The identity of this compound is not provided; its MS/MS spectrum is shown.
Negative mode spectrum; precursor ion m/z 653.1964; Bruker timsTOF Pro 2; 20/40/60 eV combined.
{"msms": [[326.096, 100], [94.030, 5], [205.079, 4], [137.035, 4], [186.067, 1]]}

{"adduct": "[2M-H]-", "neutral_mass": "327.1019", "precursor_ion": "C34H27F2N6O6-", "fragments": "205.079 C11H10FN2O-; 137.035 C6H5N2O2-", "formula": "C17H14FN3O3", "rdbe": "12", "groups": "amide; benzene ring; pyridine; aryl fluoride", "smiles": "O=C(NCCc1coc(-c2ccc(F)cc2)n1)c1ccc(O)nc1"}
